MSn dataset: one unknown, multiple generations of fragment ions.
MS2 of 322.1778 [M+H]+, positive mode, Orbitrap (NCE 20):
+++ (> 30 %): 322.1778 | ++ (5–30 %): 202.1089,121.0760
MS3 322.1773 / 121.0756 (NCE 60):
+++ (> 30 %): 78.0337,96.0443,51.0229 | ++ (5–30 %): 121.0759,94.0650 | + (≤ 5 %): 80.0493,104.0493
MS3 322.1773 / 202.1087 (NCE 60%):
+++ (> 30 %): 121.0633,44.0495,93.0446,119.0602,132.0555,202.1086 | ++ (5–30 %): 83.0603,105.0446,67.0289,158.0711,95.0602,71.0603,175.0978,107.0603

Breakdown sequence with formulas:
C17H20N7+, minus C10H11N5 gives C7H9N2+
C17H20N7+, minus C7H8N2 gives C10H12N5+
So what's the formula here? C17H19N7. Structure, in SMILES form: Cc1cnn(-c2cc(N3CCN(c4ccccn4)CC3)ncn2)c1.
